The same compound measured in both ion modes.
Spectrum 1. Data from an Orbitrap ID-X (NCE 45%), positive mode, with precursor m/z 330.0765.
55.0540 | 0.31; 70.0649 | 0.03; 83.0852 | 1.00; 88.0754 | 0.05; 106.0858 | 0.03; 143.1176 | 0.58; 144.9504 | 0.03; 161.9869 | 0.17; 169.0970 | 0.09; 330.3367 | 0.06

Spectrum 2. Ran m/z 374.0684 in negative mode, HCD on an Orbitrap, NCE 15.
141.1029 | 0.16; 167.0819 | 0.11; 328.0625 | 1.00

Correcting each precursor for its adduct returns 329.0692 from 330.0765 as [M+H]+, 329.0702 from 374.0684 as [M+HCOO]-.
Give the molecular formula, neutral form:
C14H17Cl2N3O2
Peak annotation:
from the [M+H]+ precursor, 169.0970 C8H13N2O2+; 161.9869 C6H6Cl2N+; 143.1176 C7H15N2O+; 83.0852 C6H11+; 55.0540 C4H7+
Give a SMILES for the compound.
O=C(NNC(=O)C1CCCCC1)Nc1ccc(Cl)c(Cl)c1
